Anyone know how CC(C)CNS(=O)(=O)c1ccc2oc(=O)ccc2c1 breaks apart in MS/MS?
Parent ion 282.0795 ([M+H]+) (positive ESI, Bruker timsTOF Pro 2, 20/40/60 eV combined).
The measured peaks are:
strong (>30%): 282.0804
medium (5-30%): 146.0374 89.0396 208.9913 90.0467 117.0347 102.0473 145.0285 226.0191 163.0392 118.0417 91.0546
weak (<5%): 161.0247 118.0680 182.0276 72.0834
Collision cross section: 169.0
